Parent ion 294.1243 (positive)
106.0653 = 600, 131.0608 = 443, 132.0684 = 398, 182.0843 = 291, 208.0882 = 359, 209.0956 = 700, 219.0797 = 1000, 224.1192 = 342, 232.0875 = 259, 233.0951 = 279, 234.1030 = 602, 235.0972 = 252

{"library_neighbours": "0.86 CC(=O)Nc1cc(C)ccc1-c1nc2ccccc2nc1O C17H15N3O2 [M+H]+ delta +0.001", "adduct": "[M+H]+", "neutral_mass": "293.1164", "candidate_formulas": "C17H15N3O2 (+2.0 ppm), C14H19ClF3N (+4.1 ppm), C12H15F4N3O (+6.5 ppm), C10H20FN5S2 (+8.9 ppm), C11H20ClN3O4 (+9.5 ppm); 27 CHNOPSFCl formulas within 10 ppm", "formula": "C17H15N3O2", "fragments": "234.1030 C15H12N3+; 232.0875 C15H10N3+; 224.1192 C14H14N3+; 208.0882 C13H10N3+; 131.0608 C8H7N2+; 106.0653 C7H8N+", "smiles": "Oc1nc2ccccc2nc1-c1cccc(C)c1NC(C)=O", "instrument": "Bruker timsTOF Pro 2", "collision_energy": "60 eV", "ccs": "166.6"}
